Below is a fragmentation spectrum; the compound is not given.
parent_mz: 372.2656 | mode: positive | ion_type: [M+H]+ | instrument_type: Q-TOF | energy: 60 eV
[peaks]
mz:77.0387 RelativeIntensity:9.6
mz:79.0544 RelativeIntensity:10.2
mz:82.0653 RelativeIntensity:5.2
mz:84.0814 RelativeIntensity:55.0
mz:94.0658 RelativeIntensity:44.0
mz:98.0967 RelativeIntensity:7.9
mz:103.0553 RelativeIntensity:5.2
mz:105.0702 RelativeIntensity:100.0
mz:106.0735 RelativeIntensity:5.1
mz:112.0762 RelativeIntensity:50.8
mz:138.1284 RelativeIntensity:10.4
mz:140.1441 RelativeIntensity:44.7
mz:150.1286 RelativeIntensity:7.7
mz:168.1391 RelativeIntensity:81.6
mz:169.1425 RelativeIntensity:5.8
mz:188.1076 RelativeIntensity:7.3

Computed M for [M+H]+: 372.2656 - 1.0073 = 371.2583
Accurate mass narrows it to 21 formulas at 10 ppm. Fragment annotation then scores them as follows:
C19H34FN3O3 -0.3 ppm, 96%
C20H38NO3P -1.6 ppm, 95%
C22H33N3O2 +2.8 ppm, 99%
C19H37N3O2S -6.3 ppm, 96%
C15H30FN9O +7.0 ppm, 96%
best_formula=C22H33N3O2 ppm_error=+2.8 rdbe=8
Diagnostic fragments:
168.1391 C10H18NO+, loss of C12H16N2O
140.1441 C9H18N+, loss of C13H16N2O2
138.1284 C9H16N+, loss of C13H18N2O2
112.0762 C6H10NO+, loss of C16H24N2O
105.0702 C8H9+, loss of C14H25N3O2
94.0658 C6H8N+, loss of C16H26N2O2
84.0814 C5H10N+, loss of C17H24N2O2; tetrahydropyridinium (piperidine type)
So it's CC(C)CN1CCC(C(=O)NCc2ccccc2CN2CCCC2=O)CC1, which fits C22H33N3O2.
